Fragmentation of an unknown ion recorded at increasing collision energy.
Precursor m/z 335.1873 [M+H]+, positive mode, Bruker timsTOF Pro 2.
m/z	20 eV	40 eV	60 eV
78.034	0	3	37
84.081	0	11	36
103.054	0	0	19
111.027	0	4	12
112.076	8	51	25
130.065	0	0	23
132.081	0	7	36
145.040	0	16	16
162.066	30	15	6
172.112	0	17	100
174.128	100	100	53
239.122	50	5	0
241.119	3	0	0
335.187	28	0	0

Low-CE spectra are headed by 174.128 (C12H16N+); high-CE spectra are headed by 172.112 (C12H14N+).
- Proposed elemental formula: C20H22N4O
- What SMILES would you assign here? CC(Nc1cc(=O)n2ccccc2n1)c1cccc(N2CCCC2)c1
- Annotated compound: 2-({1-[3-(pyrrolidin-1-yl)phenyl]ethyl}amino)-4H-pyrido[1,2-a]pyrimidin-4-one
